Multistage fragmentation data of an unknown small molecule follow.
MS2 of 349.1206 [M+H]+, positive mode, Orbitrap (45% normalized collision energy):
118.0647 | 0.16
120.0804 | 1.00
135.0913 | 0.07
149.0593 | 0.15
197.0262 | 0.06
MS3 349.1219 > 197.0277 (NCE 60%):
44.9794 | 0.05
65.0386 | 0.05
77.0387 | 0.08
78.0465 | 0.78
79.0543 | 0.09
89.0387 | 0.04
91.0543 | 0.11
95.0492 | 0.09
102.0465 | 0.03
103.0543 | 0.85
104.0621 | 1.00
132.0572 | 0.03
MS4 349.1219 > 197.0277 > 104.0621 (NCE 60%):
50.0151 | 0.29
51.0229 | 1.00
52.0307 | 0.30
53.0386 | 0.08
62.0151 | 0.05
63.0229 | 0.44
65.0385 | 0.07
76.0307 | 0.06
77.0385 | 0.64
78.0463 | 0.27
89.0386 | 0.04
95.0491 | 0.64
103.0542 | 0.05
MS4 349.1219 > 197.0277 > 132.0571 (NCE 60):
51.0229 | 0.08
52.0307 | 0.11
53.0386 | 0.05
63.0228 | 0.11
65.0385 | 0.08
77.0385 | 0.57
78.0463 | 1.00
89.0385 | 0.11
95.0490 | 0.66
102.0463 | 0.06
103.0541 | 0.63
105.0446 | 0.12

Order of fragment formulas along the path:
C17H21N2O4S+ -(C8H12N2O)-> C9H9O3S+ -(CHO3S)-> C8H8+
C17H21N2O4S+ -(C8H12N2O)-> C9H9O3S+ -(HO2S)-> C9H8O+
1. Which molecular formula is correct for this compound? C17H20N2O4S
2. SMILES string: CCc1cccnc1CNS(=O)(=O)c1cc(C(=O)O)cc(C)c1C
3. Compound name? 3-{[(3-ethylpyridin-2-yl)methyl]sulfamoyl}-4,5-dimethylbenzoic acid
